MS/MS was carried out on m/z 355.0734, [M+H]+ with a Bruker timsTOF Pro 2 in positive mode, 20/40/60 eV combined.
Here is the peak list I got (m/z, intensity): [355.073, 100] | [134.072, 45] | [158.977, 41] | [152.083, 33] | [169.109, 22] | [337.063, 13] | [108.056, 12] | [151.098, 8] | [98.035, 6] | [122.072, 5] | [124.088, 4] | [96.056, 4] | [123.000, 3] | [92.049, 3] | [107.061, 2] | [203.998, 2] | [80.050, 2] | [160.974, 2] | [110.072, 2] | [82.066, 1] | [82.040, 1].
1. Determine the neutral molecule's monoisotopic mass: 354.0650
2. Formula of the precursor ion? C15H17Cl2N4O2+
3. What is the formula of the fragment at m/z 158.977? C7H5Cl2+
4. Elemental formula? C15H16Cl2N4O2
5. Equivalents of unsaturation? 9
6. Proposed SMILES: O=C(Cc1cc(Cl)ccc1Cl)NCC1CCC(c2ncn[nH]2)O1
